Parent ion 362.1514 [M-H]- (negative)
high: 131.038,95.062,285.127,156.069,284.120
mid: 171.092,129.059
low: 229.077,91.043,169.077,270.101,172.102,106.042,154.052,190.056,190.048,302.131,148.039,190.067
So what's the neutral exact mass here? 363.1583. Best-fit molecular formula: C21H21N3O3. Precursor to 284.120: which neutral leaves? C2H6O3. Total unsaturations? 13. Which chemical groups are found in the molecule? ester, amide, methoxy, benzene ring, pyrazole. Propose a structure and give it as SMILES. COC(=O)c1ccc(C)c(NC(=O)c2ccc(-n3nc(C)cc3C)cc2)c1. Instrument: Bruker timsTOF Pro 2. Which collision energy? 60 eV. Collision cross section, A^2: 202.6.
